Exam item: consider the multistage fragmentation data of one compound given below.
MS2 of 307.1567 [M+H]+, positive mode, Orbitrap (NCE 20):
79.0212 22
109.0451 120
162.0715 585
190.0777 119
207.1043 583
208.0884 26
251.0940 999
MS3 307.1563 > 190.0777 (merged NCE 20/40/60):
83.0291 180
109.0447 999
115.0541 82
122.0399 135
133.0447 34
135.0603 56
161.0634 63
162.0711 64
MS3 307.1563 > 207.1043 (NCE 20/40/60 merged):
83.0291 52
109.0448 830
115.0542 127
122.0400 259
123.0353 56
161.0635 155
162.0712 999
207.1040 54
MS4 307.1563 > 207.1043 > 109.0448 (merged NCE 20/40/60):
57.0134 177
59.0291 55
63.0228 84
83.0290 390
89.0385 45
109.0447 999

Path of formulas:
C15H20FN4O2+ -(C5H11NO2)-> C10H9FN3+
C15H20FN4O2+ -(C5H8O2)-> C10H12FN4+ -(C3H6N4)-> C7H6F+
{"formula": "C15H19FN4O2", "smiles": "CC(C)(C)OC(=O)NCc1cn(Cc2ccccc2F)nn1"}
